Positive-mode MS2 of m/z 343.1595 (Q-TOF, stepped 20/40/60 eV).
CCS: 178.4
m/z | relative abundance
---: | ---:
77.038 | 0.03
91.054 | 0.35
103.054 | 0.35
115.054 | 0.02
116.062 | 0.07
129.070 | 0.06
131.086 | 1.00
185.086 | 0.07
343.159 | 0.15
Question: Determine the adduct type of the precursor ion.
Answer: [M+H]+
Question: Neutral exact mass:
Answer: 342.1514
Question: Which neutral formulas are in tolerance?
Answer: C13H26O10 (-1.1 ppm), C18H22N4OS (+2.3 ppm), C16H27N2O2PS (-2.5 ppm), C10H18F4N8O (-5.1 ppm), C15H28F2O2S2 (+6.9 ppm); 54 CHNOPSFCl formulas within 10 ppm
Question: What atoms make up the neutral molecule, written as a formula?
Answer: C18H22N4OS
Question: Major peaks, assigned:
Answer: 131.086 C10H11+; 103.054 C8H7+; 91.054 C7H7+
Question: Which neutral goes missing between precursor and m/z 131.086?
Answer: C8H12N4OS
Question: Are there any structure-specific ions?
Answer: 77.038 = phenyl
Question: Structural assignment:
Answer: Cc1nsc(N2CCN(C(=O)C3(c4ccccc4)CCC3)CC2)n1
